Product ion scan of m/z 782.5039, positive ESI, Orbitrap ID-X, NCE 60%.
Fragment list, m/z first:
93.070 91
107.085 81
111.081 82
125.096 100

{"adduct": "[M+NH4]+", "formula": "C42H68O12", "precursor_ion": "C42H72NO12+", "class": "Phenylpropanoids and polyketides > Macrolides and analogues", "np_class": "Polyketides; Polyethers", "smiles": "C1(=O)OC(C)CC2CCC(O2)C(C)C(=O)OC(CC)CC2CCC(O2)C(C)C(=O)OC(C)CC2CCC(O2)C(C)C(=O)OC(CC)CC2CCC(O2)C1C", "name": "Dinactin", "reported_from": "Streptomyces puniceus, Streptomyces griseus, among others"}
